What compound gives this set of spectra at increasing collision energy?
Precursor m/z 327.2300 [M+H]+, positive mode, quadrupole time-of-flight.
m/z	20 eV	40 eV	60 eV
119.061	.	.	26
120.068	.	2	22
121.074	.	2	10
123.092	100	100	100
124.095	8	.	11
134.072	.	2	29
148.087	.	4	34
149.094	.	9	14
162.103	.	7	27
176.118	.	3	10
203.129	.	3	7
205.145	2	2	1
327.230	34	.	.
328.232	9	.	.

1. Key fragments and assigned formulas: 176.118 C10H14N3+; 162.103 C9H12N3+; 148.087 C8H10N3+; 134.072 C7H8N3+; 123.092 C7H11N2+; 120.068 C7H8N2+; 119.061 C7H7N2+
2. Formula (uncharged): C18H26N6
3. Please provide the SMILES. Cc1nn(C)c(C)c1CN1CCN(c2ccnc(C3CC3)n2)CC1
4. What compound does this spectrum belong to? 2-cyclopropyl-4-{4-[(1,3,5-trimethyl-1H-pyrazol-4-yl)methyl]piperazin-1-yl}pyrimidine
